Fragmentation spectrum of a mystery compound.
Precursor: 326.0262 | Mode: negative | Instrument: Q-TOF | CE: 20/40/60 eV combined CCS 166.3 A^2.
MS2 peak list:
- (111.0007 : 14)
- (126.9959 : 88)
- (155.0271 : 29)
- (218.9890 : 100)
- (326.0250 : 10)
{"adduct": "[M-H]-", "formula": "C14H14ClNO4S", "groups": "phenol; aniline nitrogen; sulfonamide; benzene ring; aryl chloride", "name": "5-chloro-2-ethoxy-N-(2-hydroxyphenyl)benzene-1-sulfonamide", "smiles": "CCOc1ccc(Cl)cc1S(=O)(=O)Nc1ccccc1O"}
